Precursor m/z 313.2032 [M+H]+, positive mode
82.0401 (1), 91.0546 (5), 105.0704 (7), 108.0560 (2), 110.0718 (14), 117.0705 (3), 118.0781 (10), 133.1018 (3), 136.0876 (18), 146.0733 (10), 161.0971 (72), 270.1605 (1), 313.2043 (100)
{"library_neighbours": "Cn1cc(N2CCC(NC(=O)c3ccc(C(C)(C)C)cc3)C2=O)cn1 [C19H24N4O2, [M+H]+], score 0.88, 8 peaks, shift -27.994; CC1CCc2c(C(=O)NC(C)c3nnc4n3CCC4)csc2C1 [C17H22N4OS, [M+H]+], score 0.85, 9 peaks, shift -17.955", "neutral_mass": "312.1950", "candidate_formulas": "C15H25FN4O2 (-0.7 ppm), C18H24N4O (+2.9 ppm), C18H32S2 (+4.4 ppm), C10H28N6O3S (+5.0 ppm), C11H21FN10 (+7.9 ppm); 19 CHNOPSFCl formulas within 10 ppm", "formula": "C18H24N4O", "groups": "amide; benzene ring", "smiles": "n1nc(C(C)NC(=O)c2ccc(C(C)(C)C)cc2)n2c1CCC2", "instrument": "Bruker timsTOF Pro 2", "collision_energy": "20/40/60 eV combined", "ccs": "188.1"}
